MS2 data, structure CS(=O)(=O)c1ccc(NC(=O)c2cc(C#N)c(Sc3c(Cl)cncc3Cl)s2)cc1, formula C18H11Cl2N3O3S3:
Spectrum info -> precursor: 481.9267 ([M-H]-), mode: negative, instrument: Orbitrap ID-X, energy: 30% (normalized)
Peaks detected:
[(137.948, 12); (177.929, 11); (196.007, 3); (284.911, 100); (328.901, 2)]
